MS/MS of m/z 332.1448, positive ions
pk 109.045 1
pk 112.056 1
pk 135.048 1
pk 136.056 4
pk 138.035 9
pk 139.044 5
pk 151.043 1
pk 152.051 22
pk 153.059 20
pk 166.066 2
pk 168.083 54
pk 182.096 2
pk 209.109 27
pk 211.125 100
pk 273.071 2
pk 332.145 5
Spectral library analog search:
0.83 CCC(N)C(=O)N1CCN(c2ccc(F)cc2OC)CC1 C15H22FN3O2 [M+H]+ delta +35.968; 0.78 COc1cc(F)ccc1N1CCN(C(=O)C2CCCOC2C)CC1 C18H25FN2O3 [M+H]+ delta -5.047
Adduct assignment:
[M+H]+
How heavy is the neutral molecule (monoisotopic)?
331.1366
Formula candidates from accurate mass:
C14H22FN3O3S (+2.8 ppm), C12H26ClNO7 (-6.8 ppm), C9H20F3N7OS (-8.1 ppm); 50 CHNOPSFCl formulas within 10 ppm
Q: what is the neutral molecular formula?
C14H22FN3O3S
Known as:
4-(4-fluoro-2-methoxyphenyl)-N-propylpiperazine-1-sulfonamide
Write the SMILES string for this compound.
O=S(=O)(NCCC)N1CCN(c2ccc(F)cc2OC)CC1
MS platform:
Bruker timsTOF Pro 2
CE:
20/40/60 eV combined
